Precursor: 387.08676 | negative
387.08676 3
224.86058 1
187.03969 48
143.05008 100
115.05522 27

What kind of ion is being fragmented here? [M-H]-. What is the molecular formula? C23H16O6. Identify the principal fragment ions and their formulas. 187.03969 C11H7O3-, 143.05008 C10H7O-, 115.05522 C9H7-. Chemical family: Naphthalenes / Naphthalenecarboxylic acids and derivatives. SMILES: O=C(O)c1cc2ccccc2c(Cc2c(O)c(C(=O)O)cc3ccccc23)c1O. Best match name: Pamoic acid. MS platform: Orbitrap ID-X, MSn scans merged into one pseudo-MS2. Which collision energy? stepped or merged NCE 15/20/40/60.
